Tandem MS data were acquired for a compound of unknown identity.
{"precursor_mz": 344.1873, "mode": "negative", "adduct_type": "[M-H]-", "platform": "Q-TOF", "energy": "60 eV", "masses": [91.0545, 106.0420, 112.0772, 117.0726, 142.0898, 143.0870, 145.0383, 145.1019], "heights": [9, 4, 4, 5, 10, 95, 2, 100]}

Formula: C20H27NO4
Smiles: CC1(C(=O)N2CCC(Cc3ccccc3C(=O)O)CC2)CCCOC1
